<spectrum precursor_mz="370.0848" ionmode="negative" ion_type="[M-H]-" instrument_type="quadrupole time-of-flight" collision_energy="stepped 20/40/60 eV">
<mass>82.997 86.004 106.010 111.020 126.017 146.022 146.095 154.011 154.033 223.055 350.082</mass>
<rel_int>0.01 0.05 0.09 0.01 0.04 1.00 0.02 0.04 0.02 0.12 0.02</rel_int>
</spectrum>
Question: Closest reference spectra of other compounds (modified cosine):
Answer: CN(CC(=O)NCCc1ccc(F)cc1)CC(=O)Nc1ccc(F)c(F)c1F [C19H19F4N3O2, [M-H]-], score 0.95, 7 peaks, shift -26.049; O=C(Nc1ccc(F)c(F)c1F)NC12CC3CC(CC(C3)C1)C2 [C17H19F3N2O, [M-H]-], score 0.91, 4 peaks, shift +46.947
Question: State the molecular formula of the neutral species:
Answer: C16H16F3N3O2S
Question: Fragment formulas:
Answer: 223.055 C10H11N2O2S-, 154.011 C7H2F2NO-, 146.022 C6H3F3N-, 126.017 C6H2F2N-
Question: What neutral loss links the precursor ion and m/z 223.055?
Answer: C6H4F3N
Question: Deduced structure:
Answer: s1cccc1CNC(=O)CN(C)CC(=O)Nc1ccc(F)c(F)c1F
Question: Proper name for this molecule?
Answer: 2-[methyl({[(2,3,4-trifluorophenyl)carbamoyl]methyl})amino]-N-[(thiophen-2-yl)methyl]acetamide
